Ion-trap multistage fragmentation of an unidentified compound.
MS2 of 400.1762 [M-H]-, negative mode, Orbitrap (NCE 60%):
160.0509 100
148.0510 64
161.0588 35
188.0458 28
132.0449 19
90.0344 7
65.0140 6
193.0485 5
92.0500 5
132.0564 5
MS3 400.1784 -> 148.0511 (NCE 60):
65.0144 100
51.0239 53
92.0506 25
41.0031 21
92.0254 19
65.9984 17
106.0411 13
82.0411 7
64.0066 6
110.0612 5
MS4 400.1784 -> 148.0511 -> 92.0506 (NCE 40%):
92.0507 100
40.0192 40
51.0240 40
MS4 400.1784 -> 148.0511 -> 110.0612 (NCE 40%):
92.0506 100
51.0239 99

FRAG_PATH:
C23H22N5O2- -(C16H16N2O)-> C7H6N3O- -(CN2O)-> C6H6N-
- Which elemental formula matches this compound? C23H23N5O2
- What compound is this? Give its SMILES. c1cc2nc(C)c(CC(=O)N(Cc3ccccc3)C(C)c3ccccn3)c(=O)n2[nH]1
